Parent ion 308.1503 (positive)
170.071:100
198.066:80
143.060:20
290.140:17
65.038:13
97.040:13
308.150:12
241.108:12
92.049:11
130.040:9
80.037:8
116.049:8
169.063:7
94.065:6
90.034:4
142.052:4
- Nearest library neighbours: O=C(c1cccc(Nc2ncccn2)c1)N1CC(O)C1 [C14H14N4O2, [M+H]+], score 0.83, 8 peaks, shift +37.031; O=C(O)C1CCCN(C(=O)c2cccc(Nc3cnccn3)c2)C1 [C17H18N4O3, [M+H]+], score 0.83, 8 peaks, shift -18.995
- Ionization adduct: [M+H]+
- Assigned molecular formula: C17H17N5O
- What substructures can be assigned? amide; aniline nitrogen; benzene ring; pyrimidine
- Enter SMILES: c1cnc(Nc2cccc(C(=O)NCCn3cccc3)c2)nc1
- MS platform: Orbitrap ID-X, MSn scans merged into one pseudo-MS2
- Energy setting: NCE 15/20/40/60 merged
